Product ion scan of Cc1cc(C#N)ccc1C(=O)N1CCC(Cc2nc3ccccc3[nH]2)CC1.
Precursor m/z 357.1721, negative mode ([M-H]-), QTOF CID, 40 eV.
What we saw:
over 30%: 116.051 / 130.055 / 185.108 / 197.108 | 5 to 30%: 159.057 / 170.085 / 357.171 | up to 5%: 195.093
Collision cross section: 191.6
